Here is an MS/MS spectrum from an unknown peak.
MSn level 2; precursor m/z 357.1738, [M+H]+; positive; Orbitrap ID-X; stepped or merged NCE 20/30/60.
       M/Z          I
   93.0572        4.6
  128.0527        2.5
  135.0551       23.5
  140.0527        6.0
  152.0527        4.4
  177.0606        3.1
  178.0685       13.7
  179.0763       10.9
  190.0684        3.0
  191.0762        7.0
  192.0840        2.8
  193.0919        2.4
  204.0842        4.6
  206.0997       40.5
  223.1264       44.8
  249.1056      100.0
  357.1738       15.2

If [M+H]+ is correct, the neutral compound is 357.1738 - 1.0073 = 356.1665 Da.
Candidate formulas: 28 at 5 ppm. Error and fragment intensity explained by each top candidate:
C9H22F2N10OS -0.4 ppm, 91%
C11H20N10O4 -1.1 ppm, 97%
C19H24N4OS -1.6 ppm, 100%
C16H25FN4O2S -4.8 ppm, 100%
Result: C19H24N4OS (-1.6 ppm, RDBE 10). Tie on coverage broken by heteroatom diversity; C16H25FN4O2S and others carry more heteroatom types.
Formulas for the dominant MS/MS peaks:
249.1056 C13H17N2OS+, loss of C6H8N2
223.1264 C12H19N2S+, loss of C7H6N2O
206.0997 C12H16NS+, loss of C7H9N3O
178.0685 C10H12NS+, loss of C9H13N3O
135.0551 C7H7N2O+, loss of C12H18N2S
Cleaved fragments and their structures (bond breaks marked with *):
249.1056 *C(=O)N1CCC(c2nc3c(s2)CCCC3)CC1
223.1264 *N1CCC(c2nc3c(s2)CCCC3)CC1
206.0997 *CCC(CC*)c1nc2c(s1)CCCC2
135.0551 *C(=O)NCc1ccncc1
Our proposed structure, O=C(NCc1ccncc1)N1CCC(c2nc3c(s2)CCCC3)CC1, matches the formula C19H24N4OS.
